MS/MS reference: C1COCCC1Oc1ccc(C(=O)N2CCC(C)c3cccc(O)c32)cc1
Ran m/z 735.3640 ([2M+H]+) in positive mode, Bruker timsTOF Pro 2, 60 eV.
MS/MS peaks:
peakList = [(121.0295,39,"C7H5O2+"),(205.0861,55,"C12H13O3+"),(288.0645,3),(368.1869,100,"C22H26NO4+")]
CCS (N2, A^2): 266.5
